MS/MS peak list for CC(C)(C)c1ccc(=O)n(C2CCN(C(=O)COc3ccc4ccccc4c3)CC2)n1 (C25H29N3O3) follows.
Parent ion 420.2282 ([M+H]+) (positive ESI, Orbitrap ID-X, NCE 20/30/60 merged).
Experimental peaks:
# s (>30%)
153.1021 [C8H13N2O+], 420.2278 [C25H30N3O3+]
# m (5-30%)
129.0697 [C10H9+], 157.0647 [C11H9O+], 193.0972, 236.1758 [C13H22N3O+], 248.1759 [C14H22N3O+], 268.1333 [C17H18NO2+]
